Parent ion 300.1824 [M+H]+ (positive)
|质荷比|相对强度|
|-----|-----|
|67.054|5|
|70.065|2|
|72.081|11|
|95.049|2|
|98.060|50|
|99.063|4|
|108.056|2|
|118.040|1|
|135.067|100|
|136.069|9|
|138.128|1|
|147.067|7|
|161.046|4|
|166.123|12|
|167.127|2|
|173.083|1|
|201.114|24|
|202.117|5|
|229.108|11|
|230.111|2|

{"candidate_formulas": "C16H21N5O (+1.7 ppm), C8H25N7O3S (+3.9 ppm), C15H25NO5 (+6.2 ppm); 17 CHNOPSFCl formulas within 10 ppm", "formula": "C16H21N5O", "smiles": "Cc1cc(C#N)nc(NC2CCC(C(=O)N3CCCC3)C2)n1", "instrument": "Bruker timsTOF Pro 2", "collision_energy": "40 eV", "ccs": "171.2"}
